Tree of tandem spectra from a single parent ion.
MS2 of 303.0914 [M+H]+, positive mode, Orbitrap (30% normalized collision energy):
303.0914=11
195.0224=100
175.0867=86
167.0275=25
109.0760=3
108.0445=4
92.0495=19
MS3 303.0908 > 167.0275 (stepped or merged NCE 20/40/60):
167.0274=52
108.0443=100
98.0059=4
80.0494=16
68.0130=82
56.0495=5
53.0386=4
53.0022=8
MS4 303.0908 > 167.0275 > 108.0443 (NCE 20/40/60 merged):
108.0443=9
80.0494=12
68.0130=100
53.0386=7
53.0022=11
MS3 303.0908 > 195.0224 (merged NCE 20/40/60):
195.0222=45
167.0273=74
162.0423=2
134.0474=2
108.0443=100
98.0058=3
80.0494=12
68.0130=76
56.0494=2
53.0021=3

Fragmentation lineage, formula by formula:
C14H15N4O2S+ -(C7H8N2O)-> C7H7N2OS+ -(CHNS)-> C6H6NO+
C14H15N4O2S+ -(C6H8N2)-> C8H7N2O2S+
1. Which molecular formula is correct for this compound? C14H14N4O2S
2. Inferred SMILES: O=C(CC1CSc2nccc(=O)n21)NCc1cccnc1
